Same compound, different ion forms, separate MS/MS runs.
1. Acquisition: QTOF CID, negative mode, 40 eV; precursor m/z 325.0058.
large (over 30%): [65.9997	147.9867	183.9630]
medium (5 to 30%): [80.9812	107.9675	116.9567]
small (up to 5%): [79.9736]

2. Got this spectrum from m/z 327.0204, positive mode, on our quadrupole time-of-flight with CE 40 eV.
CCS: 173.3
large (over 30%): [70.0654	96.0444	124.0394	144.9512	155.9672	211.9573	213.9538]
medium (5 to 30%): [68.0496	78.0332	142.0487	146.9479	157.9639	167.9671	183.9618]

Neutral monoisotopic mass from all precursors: 326.0131 from 325.0058 as [M-H]-, 326.0131 from 327.0204 as [M+H]+.
formula: C13H11ClN2O4S
fragments: from the [M+H]+ precursor, 211.9573 C8H3ClNO2S+; 155.9672 C6H3ClNS+; 124.0394 C6H6NO2+; 96.0444 C5H6NO+; 70.0654 C4H8N+
smiles: N1(C(=O)c2cc(-c3ccc(Cl)s3)on2)CCC(C(=O)O)C1
